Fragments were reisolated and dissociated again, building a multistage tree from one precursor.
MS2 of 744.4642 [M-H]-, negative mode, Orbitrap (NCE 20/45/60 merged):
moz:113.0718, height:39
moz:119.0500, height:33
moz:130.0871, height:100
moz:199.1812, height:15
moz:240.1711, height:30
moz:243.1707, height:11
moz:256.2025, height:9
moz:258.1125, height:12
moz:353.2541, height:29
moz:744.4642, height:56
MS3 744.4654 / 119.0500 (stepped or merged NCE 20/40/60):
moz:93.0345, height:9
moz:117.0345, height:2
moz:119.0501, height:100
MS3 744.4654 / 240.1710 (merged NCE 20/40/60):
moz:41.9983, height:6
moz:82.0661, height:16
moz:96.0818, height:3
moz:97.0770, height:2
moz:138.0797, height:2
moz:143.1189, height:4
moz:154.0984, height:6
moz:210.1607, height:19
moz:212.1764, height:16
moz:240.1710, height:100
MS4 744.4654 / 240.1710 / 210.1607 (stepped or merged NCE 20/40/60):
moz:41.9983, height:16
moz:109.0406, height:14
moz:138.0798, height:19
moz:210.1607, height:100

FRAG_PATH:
C38H62N7O8-, minus C30H55N7O7 gives C8H7O-
C38H62N7O8-, minus C26H40N4O6 gives C12H22N3O2-, minus CH2O gives C11H20N3O-
formula	C38H63N7O8
class	Carboxylic acids and derivatives / Amino acids, peptides, and analogues
smiles	N(C(=O)C(Cc1ccc(O)cc1)NC(=O)C1CCCN1C(=O)C(NC(=O)C(N)CCCCN)C(C)CC)C(C(=O)NC(CC(C)C)C(=O)O)C(C)CC
name	Neuromedin N
